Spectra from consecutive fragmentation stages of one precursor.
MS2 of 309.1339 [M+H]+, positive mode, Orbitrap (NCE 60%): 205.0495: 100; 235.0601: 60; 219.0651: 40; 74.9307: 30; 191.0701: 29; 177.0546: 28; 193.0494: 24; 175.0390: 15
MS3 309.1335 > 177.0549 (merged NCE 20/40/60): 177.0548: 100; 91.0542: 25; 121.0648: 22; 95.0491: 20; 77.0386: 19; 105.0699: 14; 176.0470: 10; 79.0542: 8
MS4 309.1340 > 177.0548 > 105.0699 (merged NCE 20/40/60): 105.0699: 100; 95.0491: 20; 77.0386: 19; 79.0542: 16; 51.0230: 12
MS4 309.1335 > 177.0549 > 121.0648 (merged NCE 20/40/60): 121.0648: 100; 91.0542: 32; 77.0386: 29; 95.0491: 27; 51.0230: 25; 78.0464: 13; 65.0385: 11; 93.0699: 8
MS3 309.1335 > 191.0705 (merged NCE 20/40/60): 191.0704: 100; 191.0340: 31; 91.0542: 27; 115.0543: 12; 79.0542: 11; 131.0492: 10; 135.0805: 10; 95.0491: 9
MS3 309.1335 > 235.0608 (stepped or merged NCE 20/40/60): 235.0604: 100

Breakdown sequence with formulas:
C16H21O6+ -(C6H12O3)-> C10H9O3+ -(C2O2)-> C8H9O+
C16H21O6+ -(C5H10O3)-> C11H11O3+
C16H21O6+ -(C4H10O)-> C12H11O5+
Predicted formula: C16H20O6
Natural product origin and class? Shikimates and Phenylpropanoids; Coumarins; Simple coumarins
Predicted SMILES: COc1cc2oc(=O)ccc2c(OC)c1CC(O)C(C)(C)O
What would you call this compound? Ent-toddalolactone
